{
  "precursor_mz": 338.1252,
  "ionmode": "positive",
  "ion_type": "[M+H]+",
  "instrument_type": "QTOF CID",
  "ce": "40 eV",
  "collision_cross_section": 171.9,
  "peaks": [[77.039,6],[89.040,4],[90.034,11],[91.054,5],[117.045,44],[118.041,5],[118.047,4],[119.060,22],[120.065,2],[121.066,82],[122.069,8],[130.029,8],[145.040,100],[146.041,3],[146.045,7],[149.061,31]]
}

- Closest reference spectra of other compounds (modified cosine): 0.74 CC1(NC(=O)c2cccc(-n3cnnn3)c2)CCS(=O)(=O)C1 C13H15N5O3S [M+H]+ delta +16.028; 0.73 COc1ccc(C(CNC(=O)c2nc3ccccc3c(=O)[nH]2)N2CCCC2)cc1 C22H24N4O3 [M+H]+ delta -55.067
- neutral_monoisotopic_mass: 337.1175
- So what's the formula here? C17H15N5O3
- Structurally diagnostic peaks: 91.054 = benzyl/tropylium; 77.039 = phenyl
- Structural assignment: c1(C(=O)NCc2ccc(C(=O)OC)cc2)cccc(-n2cnnn2)c1
